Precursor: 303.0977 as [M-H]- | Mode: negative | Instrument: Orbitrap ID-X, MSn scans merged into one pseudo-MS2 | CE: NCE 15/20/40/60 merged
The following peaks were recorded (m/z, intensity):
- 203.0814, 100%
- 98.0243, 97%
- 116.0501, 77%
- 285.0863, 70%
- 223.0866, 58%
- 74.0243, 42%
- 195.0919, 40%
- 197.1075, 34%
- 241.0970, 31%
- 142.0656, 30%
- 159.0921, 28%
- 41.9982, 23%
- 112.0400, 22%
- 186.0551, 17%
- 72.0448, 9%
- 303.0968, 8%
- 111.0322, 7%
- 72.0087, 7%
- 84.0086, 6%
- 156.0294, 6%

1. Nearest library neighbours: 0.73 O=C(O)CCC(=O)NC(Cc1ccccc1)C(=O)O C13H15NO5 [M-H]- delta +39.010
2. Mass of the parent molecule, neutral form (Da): 304.1059
3. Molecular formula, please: C15H16N2O5
4. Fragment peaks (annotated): 285.0863 C15H13N2O4-; 223.0866 C14H11N2O-; 203.0814 C11H11N2O2-; 116.0501 C8H6N-; 98.0243 C4H4NO2-
5. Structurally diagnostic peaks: 74.0243 = glycinate; 41.9982 = cyanate
6. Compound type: Amino acids, peptides, and analogues
7. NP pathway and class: Amino acids and Peptides > Small peptides
8. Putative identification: N-(3-carboxypropanoyl)tryptophan
9. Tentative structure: C(=O)(O)C(Cc1c[nH]c2ccccc12)NC(=O)CCC(=O)O
10. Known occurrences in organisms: Glycine max
